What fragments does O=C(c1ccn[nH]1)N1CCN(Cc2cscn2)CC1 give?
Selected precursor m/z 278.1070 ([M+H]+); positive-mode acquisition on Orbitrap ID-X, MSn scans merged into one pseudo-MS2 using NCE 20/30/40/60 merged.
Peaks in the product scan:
strong (>30%): 70.9949 95.0239 [C4H3N2O+] 98.0059 [C4H4NS+] 138.0662 [C6H8N3O+] 184.0904 [C8H14N3S+] 192.0226 235.0650 [C10H11N4OS+] 278.1072 [C12H16N5OS+]
medium (5-30%): 44.9794 45.0335 94.0399 [C4H4N3+] 113.0345 116.0164 141.0481 [C6H9N2S+] 164.0820 [C8H10N3O+]
weak (<5%): 179.0929 [C8H11N4O+]
